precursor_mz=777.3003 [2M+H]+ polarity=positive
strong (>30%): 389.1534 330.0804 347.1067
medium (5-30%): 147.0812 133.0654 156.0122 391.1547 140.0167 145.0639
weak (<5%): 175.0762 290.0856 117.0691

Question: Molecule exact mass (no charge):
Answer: 388.1457
Question: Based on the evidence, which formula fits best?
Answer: C20H24N2O4S
Question: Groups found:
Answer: amide; sulfonamide; benzene ring
Question: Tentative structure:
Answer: CC(C)NS(=O)(=O)c1ccc(NC(=O)COc2ccc3c(c2)CCC3)cc1
Question: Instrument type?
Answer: Bruker timsTOF Pro 2
Question: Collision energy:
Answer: 20/40/60 eV combined
Question: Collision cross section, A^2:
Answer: 281.7
